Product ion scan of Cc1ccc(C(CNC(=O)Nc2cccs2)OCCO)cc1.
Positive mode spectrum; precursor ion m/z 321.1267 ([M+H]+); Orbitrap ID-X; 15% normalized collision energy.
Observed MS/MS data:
MINOR, ≤ 5 %: 100.022 [C4H6NS+],153.012 [C6H5N2OS+]
MODERATE, 5–30 %: 216.084
MAJOR, > 30 %: 134.096 [C9H12N+],259.090 [C14H15N2OS+]
